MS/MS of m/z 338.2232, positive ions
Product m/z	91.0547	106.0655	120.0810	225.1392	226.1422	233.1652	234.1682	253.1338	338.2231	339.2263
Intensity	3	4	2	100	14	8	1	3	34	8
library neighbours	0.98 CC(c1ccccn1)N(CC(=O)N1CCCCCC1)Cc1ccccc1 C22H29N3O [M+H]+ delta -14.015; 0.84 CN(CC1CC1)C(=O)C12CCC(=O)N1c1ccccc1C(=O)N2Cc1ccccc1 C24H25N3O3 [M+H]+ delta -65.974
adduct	[M+H]+
candidate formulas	C21H27N3O (+1.5 ppm), C11H25F2N9O (+2.7 ppm), C16H27F4N3 (+5.4 ppm), C14H24FN9 (+6.1 ppm); 17 CHNOPSFCl formulas within 10 ppm
formula	C21H27N3O
rdbe	10
smiles	CC(c1ccccn1)N(CC(=O)NC1CCCC1)Cc1ccccc1
name	2-{benzyl[1-(pyridin-2-yl)ethyl]amino}-N-cyclopentylacetamide
instrument	Bruker timsTOF Pro 2
collision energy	20 eV
ccs	184.9
